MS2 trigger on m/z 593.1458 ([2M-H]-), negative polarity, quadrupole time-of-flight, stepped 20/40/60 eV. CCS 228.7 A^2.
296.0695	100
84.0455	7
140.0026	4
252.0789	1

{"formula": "C14H16ClNO4", "smiles": "c1c(OC)ccc(CCNC(=O)C2(C(=O)O)CC2)c1Cl"}
